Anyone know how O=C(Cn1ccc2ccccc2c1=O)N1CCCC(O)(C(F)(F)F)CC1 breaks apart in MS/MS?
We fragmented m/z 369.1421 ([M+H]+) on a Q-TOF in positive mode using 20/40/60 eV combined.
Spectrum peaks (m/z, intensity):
strong (>30%): 128.0497 [C9H6N+] 158.0608 186.0555 [C11H8NO2+]
